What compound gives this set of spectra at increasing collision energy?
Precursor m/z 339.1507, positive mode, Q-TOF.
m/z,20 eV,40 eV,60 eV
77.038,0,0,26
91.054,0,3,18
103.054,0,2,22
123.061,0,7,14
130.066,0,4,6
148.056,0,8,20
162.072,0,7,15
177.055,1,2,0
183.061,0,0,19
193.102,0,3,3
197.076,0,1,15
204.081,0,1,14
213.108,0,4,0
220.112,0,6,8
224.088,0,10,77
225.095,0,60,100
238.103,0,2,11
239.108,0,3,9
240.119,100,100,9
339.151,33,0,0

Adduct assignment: [M+H-H2O]+
Q: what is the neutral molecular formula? C20H21FN2O3
Proper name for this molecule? 1-(2-fluoro-4-methylphenyl)-N-{[3-(hydroxymethyl)phenyl]methyl}-5-oxopyrrolidine-3-carboxamide
Annotated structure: Cc1ccc(N2CC(C(=O)NCc3cccc(CO)c3)CC2=O)c(F)c1
